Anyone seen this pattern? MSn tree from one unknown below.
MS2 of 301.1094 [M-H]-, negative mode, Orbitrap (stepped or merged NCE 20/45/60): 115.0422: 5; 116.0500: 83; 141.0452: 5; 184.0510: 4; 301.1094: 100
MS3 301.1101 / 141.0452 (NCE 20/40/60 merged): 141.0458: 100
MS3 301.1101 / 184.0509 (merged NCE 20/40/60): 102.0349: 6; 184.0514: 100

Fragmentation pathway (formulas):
C18H13N4O-, minus C9H8N2O gives C9H5N2-
C18H13N4O-, minus C8H7N gives C10H6N3O-
FORMULA: C18H14N4O
SMILES: O=C(Nc1cn[nH]c1-c1ccccc1)c1ccc2[nH]ccc2c1
